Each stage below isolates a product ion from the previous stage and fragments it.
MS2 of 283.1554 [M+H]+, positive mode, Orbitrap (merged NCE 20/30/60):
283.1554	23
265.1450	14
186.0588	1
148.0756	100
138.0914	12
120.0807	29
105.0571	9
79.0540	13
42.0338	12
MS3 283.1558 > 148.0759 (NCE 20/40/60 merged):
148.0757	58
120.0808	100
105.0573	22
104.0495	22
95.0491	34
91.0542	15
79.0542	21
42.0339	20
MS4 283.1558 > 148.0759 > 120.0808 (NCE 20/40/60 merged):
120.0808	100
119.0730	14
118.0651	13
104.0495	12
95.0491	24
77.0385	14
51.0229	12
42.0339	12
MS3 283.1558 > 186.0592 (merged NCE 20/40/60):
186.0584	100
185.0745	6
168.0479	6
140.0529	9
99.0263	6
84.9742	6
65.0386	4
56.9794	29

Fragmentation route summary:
C16H19N4O+ -(C7H9N3)-> C9H10NO+ -(CO)-> C8H10N+
- Neutral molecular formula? C16H18N4O
- Give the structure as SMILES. CN(C)c1cccc(C(=O)Nc2nccnc2C2CC2)c1
